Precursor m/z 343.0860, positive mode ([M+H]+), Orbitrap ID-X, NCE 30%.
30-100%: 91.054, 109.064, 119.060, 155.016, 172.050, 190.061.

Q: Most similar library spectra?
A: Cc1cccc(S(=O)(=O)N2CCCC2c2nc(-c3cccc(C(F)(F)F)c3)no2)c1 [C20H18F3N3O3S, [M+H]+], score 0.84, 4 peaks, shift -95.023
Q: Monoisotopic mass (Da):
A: 342.0787
Q: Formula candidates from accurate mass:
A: C16H14N4O3S (+0.2 ppm), C11H15ClN8OS (+2.7 ppm), C11H14F4N4O2S (+4.0 ppm), C15H18O7S (+4.1 ppm); 51 CHNOPSFCl formulas within 5 ppm
Q: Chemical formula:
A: C16H14N4O3S
Q: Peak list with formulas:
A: 172.050 C9H6N3O+, 155.016 C7H7O2S+, 91.054 C7H7+
Q: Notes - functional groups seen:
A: amide; sulfonamide; benzene ring
Q: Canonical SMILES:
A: c1(-n2ncc(C(=O)NS(=O)(=O)c3ccc(C)cc3)n2)ccccc1
